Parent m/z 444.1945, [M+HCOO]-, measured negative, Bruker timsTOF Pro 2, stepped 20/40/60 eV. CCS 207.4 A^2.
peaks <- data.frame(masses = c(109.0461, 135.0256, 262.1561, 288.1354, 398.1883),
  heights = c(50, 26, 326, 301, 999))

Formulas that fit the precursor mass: C22H26FN3O3 (+1.2 ppm), C20H28F3N3S (+1.7 ppm), C22H29ClF3N (+5.6 ppm); 78 CHNOPSFCl formulas within 10 ppm
Which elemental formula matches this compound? C22H26FN3O3
What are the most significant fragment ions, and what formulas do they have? 398.1883 C22H25FN3O3-; 288.1354 C15H18N3O3-; 262.1561 C14H20N3O2-
Losses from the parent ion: CH2O2 (formic acid from the adduct) to 398.1883
What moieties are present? amide, methoxy, aniline nitrogen, benzene ring, piperidine, aryl fluoride
Predicted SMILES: COc1ccccc1N1CCC(NC(=O)CNC(=O)Cc2cccc(F)c2)CC1
So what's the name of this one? 2-(3-fluorophenyl)-N-({[1-(2-methoxyphenyl)piperidin-4-yl]carbamoyl}methyl)acetamide
